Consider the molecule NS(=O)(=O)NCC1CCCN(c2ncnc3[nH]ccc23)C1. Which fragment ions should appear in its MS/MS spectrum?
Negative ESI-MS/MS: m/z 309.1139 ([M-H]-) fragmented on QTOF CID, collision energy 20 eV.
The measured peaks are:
strong (>30%): 228.126 230.142 292.088
medium (5-30%): 77.966 199.099 309.114
CCS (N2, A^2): 161.9
